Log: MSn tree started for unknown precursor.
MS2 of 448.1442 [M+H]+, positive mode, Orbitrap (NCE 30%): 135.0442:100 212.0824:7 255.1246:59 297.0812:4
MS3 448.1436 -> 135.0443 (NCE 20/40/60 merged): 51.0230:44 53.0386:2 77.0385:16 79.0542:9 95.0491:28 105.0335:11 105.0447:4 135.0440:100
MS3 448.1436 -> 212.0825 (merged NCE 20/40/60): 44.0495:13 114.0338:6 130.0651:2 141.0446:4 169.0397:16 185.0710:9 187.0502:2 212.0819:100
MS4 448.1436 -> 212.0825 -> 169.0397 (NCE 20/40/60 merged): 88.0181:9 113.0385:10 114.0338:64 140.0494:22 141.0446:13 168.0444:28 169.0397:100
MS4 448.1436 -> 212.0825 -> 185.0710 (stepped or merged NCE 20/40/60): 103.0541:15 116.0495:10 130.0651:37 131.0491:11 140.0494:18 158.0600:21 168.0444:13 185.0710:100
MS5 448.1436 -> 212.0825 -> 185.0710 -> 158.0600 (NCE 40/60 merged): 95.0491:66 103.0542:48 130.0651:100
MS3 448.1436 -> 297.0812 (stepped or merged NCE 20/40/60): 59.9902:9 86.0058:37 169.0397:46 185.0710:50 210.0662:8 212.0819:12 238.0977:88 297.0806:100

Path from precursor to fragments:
C23H22N5O3S+ -(C15H15N5OS)-> C8H7O2+
C23H22N5O3S+ -(C11H12N2O2S)-> C12H10N3O+ -(C2H5N)-> C10H5N2O+
C23H22N5O3S+ -(C11H12N2O2S)-> C12H10N3O+ -(CHN)-> C11H9N2O+ -(CHN)-> C10H8NO+
C23H22N5O3S+ -(C8H9NO2)-> C15H13N4OS+
Formula: C23H21N5O3S
Class: Organoheterocyclic compounds > Diazinanes > Piperazines
Smiles: S=C(NCc1ccc2c(c1)OCO2)N1CCN(c2ncnc3c2oc2ccccc23)CC1
Name: Amuvatinib
